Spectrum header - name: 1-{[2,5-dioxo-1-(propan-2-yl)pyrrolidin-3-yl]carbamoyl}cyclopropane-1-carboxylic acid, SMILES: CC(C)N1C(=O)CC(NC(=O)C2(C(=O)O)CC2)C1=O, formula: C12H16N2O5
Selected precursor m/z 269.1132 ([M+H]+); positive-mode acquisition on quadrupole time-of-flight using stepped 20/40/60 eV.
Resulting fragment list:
m/z=269.1137, I=0.22 | m/z=251.1034, I=1.00 | m/z=209.0566, I=0.17 | m/z=207.1136, I=0.06 | m/z=183.0765, I=0.04 | m/z=157.0977, I=0.57 | m/z=156.0663, I=0.48 | m/z=141.0294, I=0.11 | m/z=138.0555, I=0.04 | m/z=129.1033, I=0.04 | m/z=115.0506, I=0.12 | m/z=113.0239, I=0.58 | m/z=112.0764, I=0.05 | m/z=98.0241, I=0.17 | m/z=97.0402, I=0.10 | m/z=95.0135, I=0.27
CCS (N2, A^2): 160.5
